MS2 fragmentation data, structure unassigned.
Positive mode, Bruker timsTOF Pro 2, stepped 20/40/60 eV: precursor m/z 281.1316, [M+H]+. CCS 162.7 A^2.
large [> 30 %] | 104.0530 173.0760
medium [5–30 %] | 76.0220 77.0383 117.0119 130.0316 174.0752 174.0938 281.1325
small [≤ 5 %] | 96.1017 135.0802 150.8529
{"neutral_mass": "280.1245", "precursor_ion": "C14H21N2O2S+", "fragments": "173.0760 C7H13N2OS+; 135.0802 C9H11O+; 130.0316 C5H8NOS+; 117.0119 C3H5N2OS+; 104.0530 C4H10NS+; 77.0383 C6H5+; 76.0220 C2H6NS+", "diagnostic_ions": "77.0383 = phenyl", "formula": "C14H20N2O2S", "rdbe": "6", "groups": "urea, thioether, benzene ring", "smiles": "Cc1ccccc1OCCNC(=O)N1CCSCC1", "name": "N-[2-(2-methylphenoxy)ethyl]thiomorpholine-4-carboxamide"}
